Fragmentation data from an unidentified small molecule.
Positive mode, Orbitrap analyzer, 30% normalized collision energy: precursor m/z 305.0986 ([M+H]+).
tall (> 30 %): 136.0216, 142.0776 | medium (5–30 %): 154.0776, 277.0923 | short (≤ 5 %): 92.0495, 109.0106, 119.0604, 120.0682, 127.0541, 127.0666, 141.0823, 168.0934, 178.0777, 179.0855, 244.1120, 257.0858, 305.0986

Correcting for [M+H]+, the parent compound comes out at 305.0986 - 1.0073 = 304.0913 Da.
30 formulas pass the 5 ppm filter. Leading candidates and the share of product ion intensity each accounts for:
C10H14F2N6OS -1.5 ppm, 94%
C13H13FN6S +2.2 ppm, 100%
C12H15ClF2N4O +3.5 ppm, 59%
C12H18ClFN4S -3.8 ppm, 93%
C11H15F2N4O2P +4.1 ppm, 59%
The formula C13H13FN6S best accounts for the observed fragments, at +2.2 ppm and RDBE 10.
Product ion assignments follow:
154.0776 C7H9FN3+, loss of C6H5N3S
142.0776 C6H9FN3+, loss of C7H5N3S
Substructures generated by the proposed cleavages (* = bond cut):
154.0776 *CNc1ncnc(CC)c1F
142.0776 *Nc1ncnc(CC)c1F
Final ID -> n1(-c2cccs2)cc(CNc2ncnc(CC)c2F)nn1 | C13H13FN6S
